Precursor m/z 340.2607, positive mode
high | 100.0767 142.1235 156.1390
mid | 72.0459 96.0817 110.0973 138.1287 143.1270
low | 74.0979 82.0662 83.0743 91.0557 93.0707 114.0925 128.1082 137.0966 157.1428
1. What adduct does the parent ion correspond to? [M+H]+
2. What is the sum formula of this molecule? C18H33N3O3
3. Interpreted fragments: 156.1390 C9H18NO+, 142.1235 C8H16NO+, 100.0767 C5H10NO+, 96.0817 C6H10N+, 72.0459 C3H6NO+
4. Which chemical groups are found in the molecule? amide, urea, piperidine
5. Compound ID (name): N,N-diethyl-4-({1-oxa-8-azaspiro[5.5]undecane-8-carbonyl}amino)butanamide
6. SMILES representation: CCN(CC)C(=O)CCCNC(=O)N1CCCC2(CCCCO2)C1
7. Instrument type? Bruker timsTOF Pro 2
8. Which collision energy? 60 eV
9. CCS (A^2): 185.8
